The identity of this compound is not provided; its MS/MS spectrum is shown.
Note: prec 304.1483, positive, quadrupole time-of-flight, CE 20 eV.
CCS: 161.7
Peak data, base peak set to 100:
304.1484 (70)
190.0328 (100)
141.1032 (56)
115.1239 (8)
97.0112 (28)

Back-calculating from [M+H]+, 304.1483 - 1.0073 yields a neutral mass of 303.1410 Da.
Of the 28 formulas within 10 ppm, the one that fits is C16H21N3OS (+1.6 ppm, RDBE 8).
Fragment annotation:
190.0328 C10H8NOS+, loss of C6H14N2
141.1032 C7H13N2O+, loss of C9H9NS
115.1239 C6H15N2+, loss of C10H7NOS
97.0112 C5H5S+, loss of C11H17N3O
Fragment-to-structure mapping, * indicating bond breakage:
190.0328 *C(=O)c1cccn1Cc1cccs1
141.1032 *C(=O)N1CCC(CNC)C1
115.1239 *N1CCC(CNC)C1
97.0112 *Cc1cccs1
With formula C16H21N3OS, the structure that explains the spectrum is CNCC1CCN(C(=O)c2cccn2Cc2cccs2)C1.
